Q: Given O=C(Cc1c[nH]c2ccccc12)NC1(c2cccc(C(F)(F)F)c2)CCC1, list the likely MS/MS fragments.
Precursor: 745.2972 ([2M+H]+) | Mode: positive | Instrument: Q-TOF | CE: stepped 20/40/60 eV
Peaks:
130.0654=568 (C9H8N+), 158.0604=92 (C10H8NO+), 175.0870=686 (C10H11N2O+), 199.0732=162 (C11H10F3+), 373.1527=1000 (C21H20F3N2O+)
